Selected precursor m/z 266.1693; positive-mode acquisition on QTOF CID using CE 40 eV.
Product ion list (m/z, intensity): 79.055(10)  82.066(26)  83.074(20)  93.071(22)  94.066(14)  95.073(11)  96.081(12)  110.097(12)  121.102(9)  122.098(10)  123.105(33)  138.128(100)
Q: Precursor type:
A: [M+H]+
Q: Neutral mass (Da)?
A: 265.1613
Q: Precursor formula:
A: C14H24N3S+
Q: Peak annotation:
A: 138.128 C9H16N+, 123.105 C8H13N+, 110.097 C7H12N+, 96.081 C6H10N+, 94.066 C6H8N+, 93.071 C7H9+, 83.074 C5H9N+, 82.066 C5H8N+
Q: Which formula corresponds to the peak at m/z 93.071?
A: C7H9+
Q: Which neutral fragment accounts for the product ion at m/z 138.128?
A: C5H8N2S
Q: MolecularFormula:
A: C14H23N3S
Q: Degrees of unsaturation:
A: 5
Q: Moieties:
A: secondary amine, piperidine, thiazole
Q: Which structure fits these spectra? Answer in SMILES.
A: Cc1csc(CNC2C3CCCNC3C2(C)C)n1
